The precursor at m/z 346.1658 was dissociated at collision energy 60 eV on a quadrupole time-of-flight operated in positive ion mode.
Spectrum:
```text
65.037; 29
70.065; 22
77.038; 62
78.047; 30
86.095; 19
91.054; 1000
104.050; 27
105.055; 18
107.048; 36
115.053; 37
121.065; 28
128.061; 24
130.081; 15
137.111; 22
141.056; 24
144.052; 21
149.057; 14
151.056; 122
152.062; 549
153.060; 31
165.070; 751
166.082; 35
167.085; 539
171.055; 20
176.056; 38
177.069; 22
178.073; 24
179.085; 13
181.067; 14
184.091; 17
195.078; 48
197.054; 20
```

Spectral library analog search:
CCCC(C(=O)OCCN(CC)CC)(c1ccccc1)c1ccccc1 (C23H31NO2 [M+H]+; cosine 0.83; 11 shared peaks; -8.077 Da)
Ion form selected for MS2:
[M+H]+
From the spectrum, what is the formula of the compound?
C19H23NO5
Annotate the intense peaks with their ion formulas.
167.085 C13H11+, 165.070 C13H9+, 152.062 C12H8+, 115.053 C9H7+, 107.048 C7H7O+, 91.054 C7H7+, 77.038 C6H5+
Equivalents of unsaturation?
9
SMILES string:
COc1cc(CNC(=O)C(C)(O)CO)ccc1OCc1ccccc1
What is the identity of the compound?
N-{[4-(benzyloxy)-3-methoxyphenyl]methyl}-2,3-dihydroxy-2-methylpropanamide
